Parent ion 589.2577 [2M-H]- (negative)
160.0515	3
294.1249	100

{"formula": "C17H17N3O2", "fragments": "294.1249 C17H16N3O2-", "smiles": "COc1ccc(CCNc2nc3ccccc3c(=O)[nH]2)cc1", "instrument": "Bruker timsTOF Pro 2", "collision_energy": "20 eV", "ccs": "241.0"}
